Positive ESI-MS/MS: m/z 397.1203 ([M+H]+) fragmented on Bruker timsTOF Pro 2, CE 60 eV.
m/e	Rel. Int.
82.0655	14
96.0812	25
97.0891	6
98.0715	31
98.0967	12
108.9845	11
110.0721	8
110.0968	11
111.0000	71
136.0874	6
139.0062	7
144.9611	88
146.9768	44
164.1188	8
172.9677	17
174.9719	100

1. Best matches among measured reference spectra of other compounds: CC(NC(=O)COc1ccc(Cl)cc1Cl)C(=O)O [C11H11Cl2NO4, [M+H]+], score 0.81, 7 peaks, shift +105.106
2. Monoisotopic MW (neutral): 396.1120
3. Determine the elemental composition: C18H22Cl2N4O2
4. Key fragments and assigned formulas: 174.9719 C7H5Cl2O+; 144.9611 C6H3Cl2+; 111.0000 C6H4Cl+
5. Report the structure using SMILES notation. Cc1nc(C)n(CC2CCCN(C(=O)COc3cc(Cl)cc(Cl)c3)C2)n1
